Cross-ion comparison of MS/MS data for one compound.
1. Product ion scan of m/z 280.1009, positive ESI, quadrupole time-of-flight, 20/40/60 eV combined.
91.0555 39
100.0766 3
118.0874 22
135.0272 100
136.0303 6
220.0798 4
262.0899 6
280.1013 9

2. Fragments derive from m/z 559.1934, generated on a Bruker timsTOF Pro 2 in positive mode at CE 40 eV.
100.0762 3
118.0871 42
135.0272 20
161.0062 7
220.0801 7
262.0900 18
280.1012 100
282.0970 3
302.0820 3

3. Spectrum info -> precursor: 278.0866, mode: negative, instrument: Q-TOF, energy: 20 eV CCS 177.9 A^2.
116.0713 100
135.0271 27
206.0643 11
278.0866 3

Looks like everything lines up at 279.0936 from 280.1009 as [M+H]+; 279.0931 from 559.1934 as [2M+H]+; 279.0939 from 278.0866 as [M-H]- neutral.
{"formula": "C14H17NO3S", "fragments": "from the [M-H]- precursor, 206.0643 C11H12NOS-; 135.0271 C8H7S-; 116.0713 C5H10NO2-", "smiles": "CCN(CCC(=O)O)C(=O)C1CSc2ccccc21", "name": "3-[1-(2,3-dihydro-1-benzothiophen-3-yl)-N-ethylformamido]propanoic acid"}
